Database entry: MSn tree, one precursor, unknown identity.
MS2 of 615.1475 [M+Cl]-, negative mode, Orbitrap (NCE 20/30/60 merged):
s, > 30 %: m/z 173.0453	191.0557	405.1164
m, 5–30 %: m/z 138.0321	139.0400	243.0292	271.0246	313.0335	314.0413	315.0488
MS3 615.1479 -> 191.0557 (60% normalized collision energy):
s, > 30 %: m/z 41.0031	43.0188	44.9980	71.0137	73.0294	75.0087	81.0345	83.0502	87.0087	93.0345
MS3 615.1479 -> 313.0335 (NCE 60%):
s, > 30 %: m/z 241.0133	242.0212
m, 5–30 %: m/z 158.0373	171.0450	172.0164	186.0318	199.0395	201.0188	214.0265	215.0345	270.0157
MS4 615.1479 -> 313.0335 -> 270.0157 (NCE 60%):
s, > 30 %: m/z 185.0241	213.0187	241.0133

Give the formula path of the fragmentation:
C27H32ClO14- -(C20H21ClO8)-> C7H11O6-
Q: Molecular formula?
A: C27H32O14
Q: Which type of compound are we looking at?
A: Carbohydrates and carbohydrate conjugates
Q: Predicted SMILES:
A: C1(O)C(Oc2ccc(O)cc2COC(=O)C2(O)C(O)CCC(O)C2O)OC(COC(=O)c2ccccc2)C(O)C1O
